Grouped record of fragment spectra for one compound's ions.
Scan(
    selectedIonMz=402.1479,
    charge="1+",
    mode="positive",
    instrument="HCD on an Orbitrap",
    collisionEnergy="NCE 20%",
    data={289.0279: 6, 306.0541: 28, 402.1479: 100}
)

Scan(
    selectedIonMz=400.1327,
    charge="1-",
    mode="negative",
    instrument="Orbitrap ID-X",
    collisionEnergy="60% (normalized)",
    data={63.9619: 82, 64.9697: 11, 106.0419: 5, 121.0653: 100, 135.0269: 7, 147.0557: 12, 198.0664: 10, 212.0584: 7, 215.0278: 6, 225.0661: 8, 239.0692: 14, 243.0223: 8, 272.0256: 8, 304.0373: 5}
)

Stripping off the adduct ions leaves 401.1406 from 402.1479 as [M+H]+, 401.1400 from 400.1327 as [M-H]-.
1. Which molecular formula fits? C20H23N3O4S
2. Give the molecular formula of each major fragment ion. from the [M-H]- precursor, 272.0256 C13H8N2O3S-; 243.0223 C12H7N2O2S-; 225.0661 C13H9N2O2-; 64.9697 HO2S-; 63.9619 O2S-
3. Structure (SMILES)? CN1C(=O)c2cc(S(=O)(=O)NC3CCCCCC3)ccc2Oc2cccnc21
